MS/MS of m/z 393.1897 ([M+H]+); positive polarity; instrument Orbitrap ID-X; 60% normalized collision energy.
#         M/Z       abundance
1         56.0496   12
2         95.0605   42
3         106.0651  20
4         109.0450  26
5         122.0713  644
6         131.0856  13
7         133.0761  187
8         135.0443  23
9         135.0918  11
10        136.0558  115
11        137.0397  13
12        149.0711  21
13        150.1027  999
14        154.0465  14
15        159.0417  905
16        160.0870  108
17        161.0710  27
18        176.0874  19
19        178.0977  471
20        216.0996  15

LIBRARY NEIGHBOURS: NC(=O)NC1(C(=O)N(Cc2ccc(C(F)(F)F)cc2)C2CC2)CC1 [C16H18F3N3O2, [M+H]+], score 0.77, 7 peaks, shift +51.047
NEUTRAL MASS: 392.1824
FORMULA: C20H23F3N4O
FRAGMENTS: 178.0977 C9H12N3O+, 159.0417 C8H6F3+, 150.1027 C8H12N3+, 133.0761 C8H9N2+, 122.0713 C6H8N3+
GROUPS: amide; primary amine; benzene ring; pyrazole; trifluoromethyl
SMILES: NCC1CCCn2ncc(C(=O)N(Cc3ccccc3C(F)(F)F)C3CC3)c21
